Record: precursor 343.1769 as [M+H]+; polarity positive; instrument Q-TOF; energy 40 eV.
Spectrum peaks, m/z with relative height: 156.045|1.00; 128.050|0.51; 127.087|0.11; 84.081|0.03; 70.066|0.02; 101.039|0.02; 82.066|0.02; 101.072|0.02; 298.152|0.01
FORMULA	C18H22N4O3
SMILES	N1(C(=O)c2cncc3ccccc23)CCOC(CN(C)CC(N)=O)C1
NAME	2-({[4-(isoquinoline-4-carbonyl)morpholin-2-yl]methyl}(methyl)amino)acetamide
